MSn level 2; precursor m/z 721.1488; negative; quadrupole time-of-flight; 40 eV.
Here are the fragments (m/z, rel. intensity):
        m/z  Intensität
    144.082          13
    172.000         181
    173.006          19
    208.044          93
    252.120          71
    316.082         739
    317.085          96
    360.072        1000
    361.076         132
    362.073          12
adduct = [2M-H]-
formula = C18H16FNO4S
fragments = 208.044 C10H10NO2S-; 172.000 C7H5FO2S-
name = 5-({1',2'-dihydrospiro[cyclopropane-1,3'-indol]-1'-yl}sulfonyl)-4-fluoro-2-methylbenzoic acid
smiles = Cc1cc(F)c(S(=O)(=O)N2CC3(CC3)c3ccccc32)cc1C(=O)O
